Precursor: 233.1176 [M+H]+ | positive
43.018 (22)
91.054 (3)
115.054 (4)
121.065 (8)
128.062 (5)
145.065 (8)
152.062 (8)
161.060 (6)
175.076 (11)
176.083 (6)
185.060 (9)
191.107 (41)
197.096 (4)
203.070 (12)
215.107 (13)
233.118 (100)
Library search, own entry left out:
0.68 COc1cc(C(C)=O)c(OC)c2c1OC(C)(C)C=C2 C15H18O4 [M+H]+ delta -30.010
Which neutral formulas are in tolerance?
C7H16N6OS (-1.3 ppm), C14H16O3 (+1.6 ppm), C12H18F2S (+2.6 ppm), C11H17FO4 (-3.3 ppm)
Neutral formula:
C14H16O3
What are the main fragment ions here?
215.107 C14H15O2+; 203.070 C12H11O3+; 191.107 C12H15O2+; 175.076 C11H11O2+; 43.018 C2H3O+
What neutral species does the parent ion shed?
H2O (water) to 215.107
What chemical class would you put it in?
Benzopyrans / 1-benzopyrans
What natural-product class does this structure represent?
Terpenoids / Meroterpenoids / Merohemiterpenoids
Enter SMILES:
COc1cc2c(cc1C(C)=O)C=CC(C)(C)O2
Common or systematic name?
Encecalin
Instrument:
Orbitrap ID-X, MSn scans merged into one pseudo-MS2
CE:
stepped or merged NCE 20/30/40/45/60
